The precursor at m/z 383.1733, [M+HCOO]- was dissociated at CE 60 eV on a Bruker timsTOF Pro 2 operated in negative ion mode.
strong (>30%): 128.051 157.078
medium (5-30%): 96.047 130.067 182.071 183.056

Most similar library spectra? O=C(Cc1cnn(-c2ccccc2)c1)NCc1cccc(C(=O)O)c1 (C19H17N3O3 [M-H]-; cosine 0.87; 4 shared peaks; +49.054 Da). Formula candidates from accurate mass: C19H22N4O2 (+2.4 ppm), C14H23ClN8 (+5.0 ppm), C13H27ClN4O4 (+8.9 ppm), C9H26N10S2 (-9.6 ppm), C17H21F3N4 (+9.7 ppm); 38 CHNOPSFCl formulas within 10 ppm. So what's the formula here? C19H22N4O2. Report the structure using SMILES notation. CCC(NC(=O)NCc1ccc2ncccc2c1)c1c(C)noc1C.
